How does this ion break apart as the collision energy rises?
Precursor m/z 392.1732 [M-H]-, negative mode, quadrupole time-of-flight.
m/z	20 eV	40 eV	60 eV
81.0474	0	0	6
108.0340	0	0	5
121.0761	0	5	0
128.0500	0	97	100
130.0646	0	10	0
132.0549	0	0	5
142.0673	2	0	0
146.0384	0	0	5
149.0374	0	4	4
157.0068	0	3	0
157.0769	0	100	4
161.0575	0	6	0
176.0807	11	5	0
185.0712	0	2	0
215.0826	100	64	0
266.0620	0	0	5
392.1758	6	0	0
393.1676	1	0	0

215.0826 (C12H11N2O2-) rules the low-energy spectrum, and 128.0500 (C9H6N-) rules the high-energy one.
Note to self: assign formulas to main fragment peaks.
215.0826 C12H11N2O2-; 157.0769 C10H9N2-; 128.0500 C9H6N-
Based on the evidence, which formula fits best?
C21H23N5O3
Molecule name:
rac-(2R,3S)-4-ethyl-3-(1-methyl-1H-pyrazol-4-yl)-5-oxo-N-[(quinolin-3-yl)methyl]morpholine-2-carboxamide
Any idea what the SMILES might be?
CCN1C(=O)COC(C(=O)NCc2cnc3ccccc3c2)C1c1cnn(C)c1
